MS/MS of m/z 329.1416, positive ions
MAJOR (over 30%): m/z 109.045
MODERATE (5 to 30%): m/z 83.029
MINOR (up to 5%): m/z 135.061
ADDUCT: [M+H]+
FORMULA: C17H17FN4O2
SMILES: Cc1nc(Cc2noc(C3(c4ccc(F)cc4)CCCC3)n2)no1
INSTRUMENT: Bruker timsTOF Pro 2
COLLISION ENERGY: 60 eV
CCS: 172.4
